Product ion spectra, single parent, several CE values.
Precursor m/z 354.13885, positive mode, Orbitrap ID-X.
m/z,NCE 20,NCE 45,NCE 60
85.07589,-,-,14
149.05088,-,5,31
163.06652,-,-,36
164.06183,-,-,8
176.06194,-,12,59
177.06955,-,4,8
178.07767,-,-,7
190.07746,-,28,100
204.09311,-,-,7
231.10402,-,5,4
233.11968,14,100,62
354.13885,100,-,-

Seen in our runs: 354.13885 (C15H21FN5O2S+) tops the low-energy scan, 190.07746 (C10H9FN3+) tops the high-energy scan.
How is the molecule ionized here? [M+H]+
Assign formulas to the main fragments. 233.11968 C12H14FN4+, 190.07746 C10H9FN3+, 176.06194 C9H7FN3+, 149.05088 C8H6FN2+, 85.07589 C4H9N2+
What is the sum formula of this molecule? C15H20FN5O2S
Annotated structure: CC(C)NS(=O)(=O)N1CCN(c2ncnc3c(F)cccc23)CC1
